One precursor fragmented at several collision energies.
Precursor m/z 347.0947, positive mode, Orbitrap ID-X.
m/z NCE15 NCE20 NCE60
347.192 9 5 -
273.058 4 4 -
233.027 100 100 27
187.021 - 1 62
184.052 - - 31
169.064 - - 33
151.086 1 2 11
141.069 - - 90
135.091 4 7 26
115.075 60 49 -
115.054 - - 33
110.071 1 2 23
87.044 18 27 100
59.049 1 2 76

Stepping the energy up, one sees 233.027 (C12H9O3S+) lose its lead to 87.044 (C4H7O2+).
{"adduct": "[M+H]+", "formula": "C18H18O5S", "smiles": "C(C)OC(=O)C(C)(C)Oc1cccc2c1S(=O)(=O)c1ccccc1-2"}
